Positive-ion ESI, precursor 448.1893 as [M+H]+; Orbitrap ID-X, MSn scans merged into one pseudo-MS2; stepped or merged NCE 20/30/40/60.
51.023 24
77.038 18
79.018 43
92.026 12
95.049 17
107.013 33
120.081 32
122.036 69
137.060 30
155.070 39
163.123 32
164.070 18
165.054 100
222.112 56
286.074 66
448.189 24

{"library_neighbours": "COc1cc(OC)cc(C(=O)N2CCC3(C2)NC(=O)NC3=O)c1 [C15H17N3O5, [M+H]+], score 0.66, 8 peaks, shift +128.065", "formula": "C22H29N3O5S", "smiles": "c1ccc(N2CCN(S(=O)(=O)CCCNC(=O)c3cc(OC)cc(OC)c3)CC2)cc1"}
